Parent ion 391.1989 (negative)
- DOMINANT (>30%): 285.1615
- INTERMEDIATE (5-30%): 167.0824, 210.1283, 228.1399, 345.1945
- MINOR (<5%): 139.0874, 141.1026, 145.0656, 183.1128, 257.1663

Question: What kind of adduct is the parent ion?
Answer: [M+HCOO]-
Question: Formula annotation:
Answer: C18H26N4O3
Question: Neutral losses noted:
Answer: CH2O2 (formic acid from the adduct) to 345.1945
Question: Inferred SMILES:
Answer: CNC(=O)C1CCCCN1C(=O)CC(NC(N)=O)c1ccccc1C
Question: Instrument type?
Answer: Bruker timsTOF Pro 2
Question: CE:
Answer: 20/40/60 eV combined
Question: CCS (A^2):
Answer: 191.2
